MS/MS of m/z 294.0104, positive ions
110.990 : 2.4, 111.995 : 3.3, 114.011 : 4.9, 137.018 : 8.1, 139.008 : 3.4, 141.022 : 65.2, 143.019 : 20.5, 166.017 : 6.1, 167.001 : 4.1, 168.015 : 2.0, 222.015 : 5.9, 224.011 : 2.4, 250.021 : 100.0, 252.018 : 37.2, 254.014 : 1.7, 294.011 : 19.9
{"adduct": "[M+H]+", "candidate_formulas": "C12H8ClN3O2S (+1.9 ppm), C8H6F2N3O5P (+6.2 ppm), C14H6ClF2NO2 (-8.2 ppm); 56 CHNOPSFCl formulas within 10 ppm", "formula": "C12H8ClN3O2S", "fragments": "250.021 C11H9ClN3S+, 166.017 C7H5ClN3+, 137.018 C6H5N2S+", "smiles": "O=c1oc(-c2cccs2)nn1Cc1ccc(Cl)cn1", "name": "3-[(5-chloropyridin-2-yl)methyl]-5-(thiophen-2-yl)-2,3-dihydro-1,3,4-oxadiazol-2-one", "instrument": "Bruker timsTOF Pro 2", "collision_energy": "20 eV", "ccs": "162.4"}
